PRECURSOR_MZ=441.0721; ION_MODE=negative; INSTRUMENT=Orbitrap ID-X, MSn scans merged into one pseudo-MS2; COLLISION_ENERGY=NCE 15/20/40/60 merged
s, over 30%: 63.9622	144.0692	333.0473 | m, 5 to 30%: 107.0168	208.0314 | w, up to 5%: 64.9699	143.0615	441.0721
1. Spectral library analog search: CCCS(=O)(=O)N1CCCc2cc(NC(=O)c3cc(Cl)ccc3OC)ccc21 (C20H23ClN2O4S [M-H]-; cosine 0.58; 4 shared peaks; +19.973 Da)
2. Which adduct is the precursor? [M-H]-
3. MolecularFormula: C19H23ClN2O4S2
4. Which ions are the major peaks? 333.0473 C16H14ClN2O2S-; 208.0314 C9H8N2O2S-; 144.0692 C9H8N2-; 107.0168 C3H7O2S-; 63.9622 O2S-
5. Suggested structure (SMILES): c1cc(NS(=O)(=O)Cc2ccccc2Cl)cc2c1N(S(=O)(=O)CCC)CCC2
